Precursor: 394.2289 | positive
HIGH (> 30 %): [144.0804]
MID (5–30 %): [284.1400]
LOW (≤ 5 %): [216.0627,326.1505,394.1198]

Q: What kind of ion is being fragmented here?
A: [M+H]+
Q: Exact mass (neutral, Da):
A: 393.2216
Q: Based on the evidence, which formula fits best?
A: C24H28FN3O
Q: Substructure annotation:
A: amide; tertiary amine; benzene ring; indole; piperidine; aryl fluoride
Q: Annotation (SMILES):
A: CC(NC(=O)C1CCN(Cc2cn(C)c3ccccc23)CC1)c1ccc(F)cc1
Q: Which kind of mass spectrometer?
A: Orbitrap ID-X
Q: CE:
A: NCE 20
